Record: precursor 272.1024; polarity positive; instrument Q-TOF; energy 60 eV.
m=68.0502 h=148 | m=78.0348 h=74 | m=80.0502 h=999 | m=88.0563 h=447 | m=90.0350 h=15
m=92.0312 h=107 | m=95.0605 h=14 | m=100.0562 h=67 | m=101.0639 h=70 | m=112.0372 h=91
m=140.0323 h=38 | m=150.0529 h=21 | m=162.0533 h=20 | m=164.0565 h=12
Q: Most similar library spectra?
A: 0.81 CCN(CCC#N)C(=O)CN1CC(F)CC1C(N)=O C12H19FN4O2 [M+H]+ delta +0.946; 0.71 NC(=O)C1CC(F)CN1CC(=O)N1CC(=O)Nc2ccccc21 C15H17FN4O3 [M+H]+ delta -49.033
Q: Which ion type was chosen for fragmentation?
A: [M+H]+
Q: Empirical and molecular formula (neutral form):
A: C9H13F4N3O2
Q: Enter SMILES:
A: NC(=O)C1CC(F)CN1CC(=O)NCC(F)(F)F
Q: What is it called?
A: (2S,4R)-4-fluoro-1-{[(2,2,2-trifluoroethyl)carbamoyl]methyl}pyrrolidine-2-carboxamide
